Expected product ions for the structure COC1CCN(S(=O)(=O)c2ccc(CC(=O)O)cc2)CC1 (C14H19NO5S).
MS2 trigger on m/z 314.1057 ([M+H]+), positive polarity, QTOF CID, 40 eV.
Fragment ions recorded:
s [30-100%] at m/z 79.0547 [C6H7+], 82.0652 [C5H8N+], 84.0813 [C5H10N+], 89.0387 [C7H5+], 100.0761 [C5H10NO+], 135.0445, 163.0505.
m [5-30%] at m/z 77.0386 [C6H5+], 85.0887 [C5H11N+], 107.0495 [C7H7O+], 117.0341 [C8H5O+], 199.0067.
